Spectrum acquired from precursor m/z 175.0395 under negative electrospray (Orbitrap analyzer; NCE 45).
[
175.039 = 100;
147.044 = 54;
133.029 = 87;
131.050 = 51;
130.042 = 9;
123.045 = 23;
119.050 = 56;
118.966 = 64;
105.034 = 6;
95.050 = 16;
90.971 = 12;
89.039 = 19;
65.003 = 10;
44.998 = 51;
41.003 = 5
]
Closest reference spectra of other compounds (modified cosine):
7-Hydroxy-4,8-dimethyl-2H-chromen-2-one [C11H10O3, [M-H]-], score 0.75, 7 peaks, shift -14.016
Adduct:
[M-H]-
What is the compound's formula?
C10H8O3
What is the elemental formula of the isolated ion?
C10H7O3-
Write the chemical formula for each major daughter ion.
147.044 C9H7O2-, 133.029 C8H5O2-, 119.050 C8H7O-
What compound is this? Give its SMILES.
c12ccc(O)cc1oc(=O)cc2C
Name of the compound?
4-methylumbelliferone
Reported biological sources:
Ferula fukanensis
